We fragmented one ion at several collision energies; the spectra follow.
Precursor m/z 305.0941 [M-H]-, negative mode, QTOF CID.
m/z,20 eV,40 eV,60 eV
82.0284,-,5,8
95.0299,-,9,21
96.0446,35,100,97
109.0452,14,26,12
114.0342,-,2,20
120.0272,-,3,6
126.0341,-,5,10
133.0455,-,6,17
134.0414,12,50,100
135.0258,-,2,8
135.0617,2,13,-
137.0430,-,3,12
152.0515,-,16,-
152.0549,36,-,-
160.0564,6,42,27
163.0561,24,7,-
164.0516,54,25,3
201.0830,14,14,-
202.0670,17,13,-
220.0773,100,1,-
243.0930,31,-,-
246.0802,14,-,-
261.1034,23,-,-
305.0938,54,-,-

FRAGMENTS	261.1034 C14H14FN2O2-, 243.0930 C14H12FN2O-, 201.0830 C12H10FN2-, 164.0516 C9H7FNO-, 152.0515 C8H7FNO-, 137.0430 C8H6FO-, 134.0414 C8H5FN-, 109.0452 C7H6F-
FORMULA	C15H15FN2O4
NAME	2-[1-(2,4-dimethyl-1,3-oxazol-5-yl)-N-[(4-fluorophenyl)methyl]formamido]acetic acid
SMILES	Cc1nc(C)c(C(=O)N(CC(=O)O)Cc2ccc(F)cc2)o1
